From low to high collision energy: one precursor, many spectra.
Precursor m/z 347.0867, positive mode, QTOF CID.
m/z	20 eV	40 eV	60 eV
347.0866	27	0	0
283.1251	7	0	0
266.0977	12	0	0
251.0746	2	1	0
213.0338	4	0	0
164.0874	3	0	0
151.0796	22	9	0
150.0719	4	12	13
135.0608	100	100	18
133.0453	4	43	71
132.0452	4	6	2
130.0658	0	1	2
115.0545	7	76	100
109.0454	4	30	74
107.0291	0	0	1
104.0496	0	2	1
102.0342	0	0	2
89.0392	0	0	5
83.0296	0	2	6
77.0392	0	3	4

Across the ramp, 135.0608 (C9H8F+) is the base peak at the low end and 115.0545 (C9H7+) at the high end.
Ionized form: [M+H]+. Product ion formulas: 150.0719 C9H9FN+, 135.0608 C9H8F+, 133.0453 C9H6F+, 115.0545 C9H7+, 109.0454 C7H6F+. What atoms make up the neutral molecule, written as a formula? C17H15FN2O3S. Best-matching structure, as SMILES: O=S(=O)(Cc1noc2ccccc12)NC1(c2ccccc2F)CC1.
